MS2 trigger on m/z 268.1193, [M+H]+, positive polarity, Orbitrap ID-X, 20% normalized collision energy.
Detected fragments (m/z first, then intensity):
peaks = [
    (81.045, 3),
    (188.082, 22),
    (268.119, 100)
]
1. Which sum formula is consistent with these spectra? C14H13N5O
2. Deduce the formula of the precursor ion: C14H14N5O+
3. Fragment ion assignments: 188.082 C10H10N3O+
4. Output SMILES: CCn1c(NC(=O)c2cnccn2)nc2ccccc21
